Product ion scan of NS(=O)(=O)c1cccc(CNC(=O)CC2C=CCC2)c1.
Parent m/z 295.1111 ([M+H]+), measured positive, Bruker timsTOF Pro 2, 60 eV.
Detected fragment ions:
67.055|3, 77.039|100, 79.055|48, 81.071|10, 89.039|10, 90.047|9, 91.055|34, 106.066|12, 115.055|5, 116.050|3, 128.062|10, 129.070|2, 141.071|3, 152.062|2, 153.070|6, 154.076|4, 170.027|7
